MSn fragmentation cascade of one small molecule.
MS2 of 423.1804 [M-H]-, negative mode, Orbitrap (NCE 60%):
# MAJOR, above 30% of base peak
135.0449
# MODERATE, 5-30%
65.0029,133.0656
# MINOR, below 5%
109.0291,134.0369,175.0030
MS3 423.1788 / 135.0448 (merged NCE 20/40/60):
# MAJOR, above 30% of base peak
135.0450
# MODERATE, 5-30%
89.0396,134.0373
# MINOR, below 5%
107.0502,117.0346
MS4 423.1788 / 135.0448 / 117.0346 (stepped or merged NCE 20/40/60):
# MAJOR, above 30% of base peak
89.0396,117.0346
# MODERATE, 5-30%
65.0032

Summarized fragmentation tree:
C25H27O6-, minus C17H20O4 gives C8H7O2-, minus H2O gives C8H5O-
Formula	C25H28O6
Class	Flavonoids / Flavans
Np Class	Shikimates and Phenylpropanoids > Flavonoids
Name	Monotesone B
Smiles	CC(C)=CCc1c(O)c(CC=C(C)C)c2c(c1O)C(=O)CC(c1cc(O)cc(O)c1)O2
